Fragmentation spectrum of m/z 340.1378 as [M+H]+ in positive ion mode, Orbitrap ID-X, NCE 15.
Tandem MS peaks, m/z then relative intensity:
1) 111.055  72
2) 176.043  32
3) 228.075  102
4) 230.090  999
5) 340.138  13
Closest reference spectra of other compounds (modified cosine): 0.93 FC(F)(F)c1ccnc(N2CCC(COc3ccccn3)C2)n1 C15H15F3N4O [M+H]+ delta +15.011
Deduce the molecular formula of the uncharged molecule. C15H16F3N5O
What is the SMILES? Cc1cnc(OC2CCN(c3nccc(C(F)(F)F)n3)CC2)nc1
